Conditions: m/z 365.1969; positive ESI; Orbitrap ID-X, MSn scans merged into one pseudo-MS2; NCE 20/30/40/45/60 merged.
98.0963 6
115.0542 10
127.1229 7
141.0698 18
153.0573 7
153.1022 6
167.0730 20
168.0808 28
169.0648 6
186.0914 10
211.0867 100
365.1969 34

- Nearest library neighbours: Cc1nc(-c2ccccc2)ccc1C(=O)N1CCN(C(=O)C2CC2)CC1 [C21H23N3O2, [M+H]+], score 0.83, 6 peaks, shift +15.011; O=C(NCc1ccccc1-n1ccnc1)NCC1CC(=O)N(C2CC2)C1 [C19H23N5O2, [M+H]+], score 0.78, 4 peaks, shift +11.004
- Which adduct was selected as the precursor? [M+H]+
- Candidate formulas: C13H25F5N4O2 (-0.4 ppm), C21H24N4O2 (-0.8 ppm), C16H25ClN8 (+1.5 ppm), C15H29ClF4N2O (-2.3 ppm); 25 CHNOPSFCl formulas within 5 ppm
- Based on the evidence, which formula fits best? C21H24N4O2
- Which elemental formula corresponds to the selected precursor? C21H25N4O2+
- Rings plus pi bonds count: 12
- Enter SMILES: Cc1nc(NC(=O)N2CC(=O)NC3CCCCC32)ccc1-c1ccccc1
